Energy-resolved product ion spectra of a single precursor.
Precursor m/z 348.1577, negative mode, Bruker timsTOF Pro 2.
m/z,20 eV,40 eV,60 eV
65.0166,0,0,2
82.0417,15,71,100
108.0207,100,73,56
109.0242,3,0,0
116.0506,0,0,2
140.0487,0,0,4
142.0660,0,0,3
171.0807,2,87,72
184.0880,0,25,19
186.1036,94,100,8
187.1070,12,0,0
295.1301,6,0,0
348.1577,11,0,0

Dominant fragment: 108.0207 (C4H2N3O-) at low energy, 82.0417 (C3H4N3-) at high energy.
Which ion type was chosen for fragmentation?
[M-H]-
Assign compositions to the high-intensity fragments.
186.1036 C11H12N3-; 184.0880 C11H10N3-; 108.0207 C4H2N3O-; 82.0417 C3H4N3-
What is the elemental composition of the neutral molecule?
C18H19N7O
What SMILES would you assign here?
Cc1ccccc1-c1cc(NC(=O)Nc2ccn(CCC#N)n2)n(C)n1
